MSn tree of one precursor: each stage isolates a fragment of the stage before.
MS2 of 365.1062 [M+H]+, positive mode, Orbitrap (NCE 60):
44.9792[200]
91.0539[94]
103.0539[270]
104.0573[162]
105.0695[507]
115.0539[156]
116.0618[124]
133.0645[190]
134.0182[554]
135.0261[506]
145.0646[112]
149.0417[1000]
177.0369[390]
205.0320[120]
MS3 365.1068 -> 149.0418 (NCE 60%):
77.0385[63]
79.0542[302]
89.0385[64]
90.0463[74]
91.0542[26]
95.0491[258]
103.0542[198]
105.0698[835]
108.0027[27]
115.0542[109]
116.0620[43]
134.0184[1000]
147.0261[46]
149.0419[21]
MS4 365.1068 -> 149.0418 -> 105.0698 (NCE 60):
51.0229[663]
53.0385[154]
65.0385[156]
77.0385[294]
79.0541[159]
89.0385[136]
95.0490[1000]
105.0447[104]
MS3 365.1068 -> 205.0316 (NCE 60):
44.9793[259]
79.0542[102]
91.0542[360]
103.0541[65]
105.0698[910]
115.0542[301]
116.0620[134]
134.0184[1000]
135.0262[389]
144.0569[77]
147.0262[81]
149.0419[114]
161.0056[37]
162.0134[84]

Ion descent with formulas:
C19H17N4O2S+ -(C10H8N4O2)-> C9H9S+ -(CS)-> C8H9+
C19H17N4O2S+ -(C8H8N4)-> C11H9O2S+
- Determine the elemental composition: C19H16N4O2S
- Resolved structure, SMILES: c1(C)ccc2c(CSc3nnnn3-c3ccc(C)cc3)cc(=O)oc2c1
